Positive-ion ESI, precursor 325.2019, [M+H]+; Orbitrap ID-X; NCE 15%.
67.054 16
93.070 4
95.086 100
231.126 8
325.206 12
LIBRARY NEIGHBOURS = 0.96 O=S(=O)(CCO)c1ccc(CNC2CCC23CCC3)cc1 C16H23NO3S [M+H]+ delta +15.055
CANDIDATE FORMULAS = C19H24N4O (-1.2 ppm), C11H26ClFN8 (-2.1 ppm), C12H21FN10 (+3.6 ppm); 12 CHNOPSFCl formulas within 5 ppm
FORMULA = C19H24N4O
GROUPS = urea; benzene ring; pyrazole
SMILES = Cc1cn(-c2ccccc2)nc1NC(=O)N(C)C(C1CC1)C1CC1
